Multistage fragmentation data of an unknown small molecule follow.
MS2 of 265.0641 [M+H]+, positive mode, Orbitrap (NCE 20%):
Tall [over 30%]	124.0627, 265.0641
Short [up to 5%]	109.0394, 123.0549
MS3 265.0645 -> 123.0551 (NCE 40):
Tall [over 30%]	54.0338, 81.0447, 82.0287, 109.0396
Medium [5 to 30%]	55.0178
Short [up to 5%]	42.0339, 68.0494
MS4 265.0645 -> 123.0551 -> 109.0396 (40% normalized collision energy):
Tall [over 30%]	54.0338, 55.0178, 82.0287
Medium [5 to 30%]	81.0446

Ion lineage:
C12H13N2O3S+ -(C6H6O2S)-> C6H7N2O+ -(CH2)-> C5H5N2O+
Molecular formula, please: C12H12N2O3S. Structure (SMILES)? COc1ccc(NS(=O)(=O)c2ccccc2)cn1. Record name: N-(6-methoxy-3-pyridinyl)benzenesulfonamide.
